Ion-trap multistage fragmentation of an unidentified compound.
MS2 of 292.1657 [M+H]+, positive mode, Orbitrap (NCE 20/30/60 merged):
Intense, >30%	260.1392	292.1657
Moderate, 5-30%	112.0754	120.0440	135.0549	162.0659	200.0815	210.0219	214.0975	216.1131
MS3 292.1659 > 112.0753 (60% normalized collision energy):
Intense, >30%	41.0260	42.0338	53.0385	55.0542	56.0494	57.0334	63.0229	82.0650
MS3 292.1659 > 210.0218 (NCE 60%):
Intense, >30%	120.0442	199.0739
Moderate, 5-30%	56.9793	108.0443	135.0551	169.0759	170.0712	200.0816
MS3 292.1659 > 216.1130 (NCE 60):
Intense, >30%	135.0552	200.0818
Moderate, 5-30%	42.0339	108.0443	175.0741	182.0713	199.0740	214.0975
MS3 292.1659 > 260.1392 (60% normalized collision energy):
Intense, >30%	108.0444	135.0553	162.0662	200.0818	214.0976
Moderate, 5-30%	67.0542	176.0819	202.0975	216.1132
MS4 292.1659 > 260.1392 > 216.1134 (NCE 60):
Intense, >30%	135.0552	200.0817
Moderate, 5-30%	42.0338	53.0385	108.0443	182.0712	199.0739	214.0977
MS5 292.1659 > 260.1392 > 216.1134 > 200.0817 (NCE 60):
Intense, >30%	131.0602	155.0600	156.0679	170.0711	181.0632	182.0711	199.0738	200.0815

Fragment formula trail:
C15H22N3O3+ -(C9H12N2O2)-> C6H10NO+
C15H22N3O3+ -(C3H8O2)-> C12H14N3O+
C15H22N3O3+ -(CH4O)-> C14H18N3O2+ -(C2H4O)-> C12H14N3O+ -(CH4)-> C11H10N3O+
What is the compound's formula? C15H21N3O3
Please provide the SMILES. n1c(C)cc(NCC2(OC)CCOCC2)c2c(C)noc12
